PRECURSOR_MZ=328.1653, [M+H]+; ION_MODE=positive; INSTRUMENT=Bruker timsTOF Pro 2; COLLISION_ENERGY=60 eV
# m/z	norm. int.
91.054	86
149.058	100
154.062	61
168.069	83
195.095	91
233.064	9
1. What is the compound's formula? C18H21N3O3
2. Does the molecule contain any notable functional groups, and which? amide; lactam; benzene ring; piperazine
3. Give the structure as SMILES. CC(C)CC1C(=O)NCCN1C(=O)c1cccc(-c2cnco2)c1
